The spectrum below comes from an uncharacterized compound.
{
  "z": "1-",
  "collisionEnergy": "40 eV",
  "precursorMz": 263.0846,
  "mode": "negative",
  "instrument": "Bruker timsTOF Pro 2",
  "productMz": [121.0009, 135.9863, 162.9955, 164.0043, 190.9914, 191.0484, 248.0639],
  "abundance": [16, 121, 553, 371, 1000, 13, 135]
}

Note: [M-H]- assumed; M = 263.0846 + 1.0073 = 264.0919 Da.
How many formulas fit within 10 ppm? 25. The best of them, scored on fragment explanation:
C15H17ClO2 +0.6 ppm, 87%
C10H14F2N2O4 -1.1 ppm, 93%
C11H18FO4P -3.0 ppm, 94%
C13H16N2O2S -5.2 ppm, 99%
With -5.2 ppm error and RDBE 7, C13H16N2O2S fits the fragments better than the alternatives.
Major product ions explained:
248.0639 C12H12N2O2S-, loss of a methyl radical (CH3)
190.9914 C8H3N2O2S-, loss of C5H12
164.0043 C7H4N2OS-, loss of C6H11O
162.9955 C7H3N2OS-, loss of C6H12O
Name: N-(6-methoxy-1,3-benzothiazol-2-yl)-3-methylbutanamide; Formula: C13H16N2O2S; SMILES: COc1ccc2nc(NC(=O)CC(C)C)sc2c1
